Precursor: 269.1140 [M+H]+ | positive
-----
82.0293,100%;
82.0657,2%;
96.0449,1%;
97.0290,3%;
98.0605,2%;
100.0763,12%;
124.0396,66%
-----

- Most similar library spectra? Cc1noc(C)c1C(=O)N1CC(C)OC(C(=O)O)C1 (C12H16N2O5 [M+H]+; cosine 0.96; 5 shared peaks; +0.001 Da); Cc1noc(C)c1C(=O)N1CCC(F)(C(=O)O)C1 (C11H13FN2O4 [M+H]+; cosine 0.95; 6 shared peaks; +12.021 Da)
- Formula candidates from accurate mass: C15H15F3O (-2.9 ppm), C12H16N2O5 (+3.0 ppm), C10H21FN2OS2 (-4.5 ppm), C11H17N4O2P (-8.2 ppm), C12H17ClN4O (-8.8 ppm); 23 CHNOPSFCl formulas within 10 ppm
- What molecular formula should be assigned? C12H16N2O5
- Number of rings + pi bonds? 6
- Structure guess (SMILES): Cc1noc(C)c1C(=O)N1CCOC(C)(C(=O)O)C1
- Which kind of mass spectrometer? Bruker timsTOF Pro 2
- Which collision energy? 40 eV
